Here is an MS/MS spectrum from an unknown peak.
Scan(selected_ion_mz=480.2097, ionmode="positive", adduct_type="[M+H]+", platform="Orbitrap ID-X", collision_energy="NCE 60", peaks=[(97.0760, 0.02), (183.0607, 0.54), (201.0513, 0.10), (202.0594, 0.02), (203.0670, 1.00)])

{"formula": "C27H27F2N3O3", "smiles": "COC(=O)c1ccccc1NC(=O)CN1CCN(C(c2ccc(F)cc2)c2ccc(F)cc2)CC1", "name": "methyl 2-[({4-[bis(4-fluorophenyl)methyl]-1-piperazinyl}acetyl)amino]benzoate"}
